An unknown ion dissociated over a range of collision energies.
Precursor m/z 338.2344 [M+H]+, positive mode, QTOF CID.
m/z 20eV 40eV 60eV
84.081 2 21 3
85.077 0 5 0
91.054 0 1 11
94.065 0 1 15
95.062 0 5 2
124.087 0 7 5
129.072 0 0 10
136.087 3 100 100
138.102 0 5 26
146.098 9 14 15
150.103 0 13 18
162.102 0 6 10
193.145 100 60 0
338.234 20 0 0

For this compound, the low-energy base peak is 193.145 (C10H17N4+) and the high-energy base peak is 136.087 (C7H10N3+).
Fragments: 193.145 C10H17N4+, 162.102 C9H12N3+, 150.103 C8H12N3+, 146.098 C10H12N+, 136.087 C7H10N3+, 91.054 C7H7+, 84.081 C5H10N+
Formula: C20H27N5
Smiles: CN1CCN(c2ncc(CN3CCCC3c3ccccc3)cn2)CC1
